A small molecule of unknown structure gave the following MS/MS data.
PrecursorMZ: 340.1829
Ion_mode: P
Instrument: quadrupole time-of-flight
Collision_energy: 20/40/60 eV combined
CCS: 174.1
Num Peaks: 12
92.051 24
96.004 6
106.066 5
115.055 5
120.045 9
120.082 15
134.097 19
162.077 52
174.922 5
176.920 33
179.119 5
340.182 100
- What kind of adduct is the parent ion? [M+H]+
- Formula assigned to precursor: C20H23FN3O+
- Peak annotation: 179.119 C10H15N2O+, 120.045 C7H6NO+
- Formula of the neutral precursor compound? C20H22FN3O
- Total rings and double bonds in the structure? 11
- Structure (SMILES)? CC(C)C(C(=O)NCCc1c[nH]c2cc(F)ccc12)c1cccnc1
